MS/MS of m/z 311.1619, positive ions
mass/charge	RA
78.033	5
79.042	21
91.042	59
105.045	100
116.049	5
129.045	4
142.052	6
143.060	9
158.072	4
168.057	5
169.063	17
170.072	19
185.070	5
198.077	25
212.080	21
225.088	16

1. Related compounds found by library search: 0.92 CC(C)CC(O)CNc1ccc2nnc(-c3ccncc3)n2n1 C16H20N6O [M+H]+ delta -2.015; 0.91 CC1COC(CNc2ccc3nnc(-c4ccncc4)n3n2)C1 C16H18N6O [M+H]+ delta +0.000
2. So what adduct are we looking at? [M+H]+
3. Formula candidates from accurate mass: C16H18N6O (+1.3 ppm), C15H31ClS2 (-3.1 ppm), C11H18F4N6 (+5.5 ppm), C13H24F2N2O2S (+6.3 ppm), C18H27ClS (+7.8 ppm); 31 CHNOPSFCl formulas within 10 ppm
4. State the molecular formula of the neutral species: C16H18N6O
5. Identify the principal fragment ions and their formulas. 225.088 C11H9N6+; 198.077 C10H8N5+; 79.042 C5H5N+
6. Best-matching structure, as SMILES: n12nc(NCC(CO)C3CC3)ccc1nnc2-c1ccncc1
7. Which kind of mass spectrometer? Bruker timsTOF Pro 2
8. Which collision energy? 60 eV
9. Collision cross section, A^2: 176.9
